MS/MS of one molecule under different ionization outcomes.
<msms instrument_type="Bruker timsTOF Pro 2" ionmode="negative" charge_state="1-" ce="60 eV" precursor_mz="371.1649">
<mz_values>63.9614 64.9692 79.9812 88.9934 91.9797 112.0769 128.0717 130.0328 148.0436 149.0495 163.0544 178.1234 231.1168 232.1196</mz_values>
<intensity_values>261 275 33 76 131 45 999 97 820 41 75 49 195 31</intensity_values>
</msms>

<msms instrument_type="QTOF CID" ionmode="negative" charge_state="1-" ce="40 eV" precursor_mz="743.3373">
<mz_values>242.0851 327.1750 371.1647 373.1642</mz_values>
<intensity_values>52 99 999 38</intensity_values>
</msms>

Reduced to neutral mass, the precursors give 372.1722 from 371.1649 as [M-H]-, 372.1723 from 743.3373 as [2M-H]-.
Q: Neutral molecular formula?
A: C17H28N2O5S
Q: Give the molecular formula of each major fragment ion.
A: from the [2M-H]- precursor, 371.1647 C17H27N2O5S-; 327.1750 C16H27N2O3S-; 242.0851 C11H16NO3S-
Q: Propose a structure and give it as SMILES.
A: O=C(O)C1CCCN(S(=O)(=O)C2CCCN(C(=O)C3CCCC3)C2)C1
Q: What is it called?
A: 1-[(1-cyclopentanecarbonylpiperidin-3-yl)sulfonyl]piperidine-3-carboxylic acid
